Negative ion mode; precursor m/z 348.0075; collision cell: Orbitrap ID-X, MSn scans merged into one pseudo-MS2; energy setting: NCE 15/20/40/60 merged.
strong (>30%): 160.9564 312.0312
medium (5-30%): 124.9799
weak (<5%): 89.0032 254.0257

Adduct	[M+Cl]-
Candidate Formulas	C14H10F3NO2S (-1.1 ppm), C13H13Cl2N3O2 (-1.2 ppm), C7H13ClF4N3O2P (+3.5 ppm); 34 CHNOPSFCl formulas within 5 ppm
Formula	C13H13Cl2N3O2
Smiles	Cc1cc(NC(=O)COc2ccc(Cl)cc2Cl)n(C)n1
